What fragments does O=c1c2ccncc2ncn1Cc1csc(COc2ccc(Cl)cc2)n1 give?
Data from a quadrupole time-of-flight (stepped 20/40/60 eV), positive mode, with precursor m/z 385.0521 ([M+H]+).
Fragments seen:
110.0066:177 111.0137:289 148.0510:258 161.0589:35 186.0665:35 187.0628:38 258.0575:999 385.0526:658
CCS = 176.3
